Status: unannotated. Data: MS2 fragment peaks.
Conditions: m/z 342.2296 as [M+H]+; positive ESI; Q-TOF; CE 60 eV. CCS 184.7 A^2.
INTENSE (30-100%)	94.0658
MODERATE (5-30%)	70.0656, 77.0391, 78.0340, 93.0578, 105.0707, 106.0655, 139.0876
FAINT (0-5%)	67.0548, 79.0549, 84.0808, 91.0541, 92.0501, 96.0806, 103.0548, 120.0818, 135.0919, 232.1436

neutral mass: 341.2216
precursor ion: C19H28N5O+
fragments: 139.0876 C7H11N2O+, 106.0655 C7H8N+, 94.0658 C6H8N+, 78.0340 C5H4N+, 70.0656 C4H8N+
formula: C19H27N5O
rdbe: 9
groups: tertiary amine; urea; pyridine; piperidine
smiles: Cn1ccc(CNC(=O)NC2CCN(CCc3ccncc3)CC2)c1
name: 3-[(1-methyl-1H-pyrrol-3-yl)methyl]-1-{1-[2-(pyridin-4-yl)ethyl]piperidin-4-yl}urea
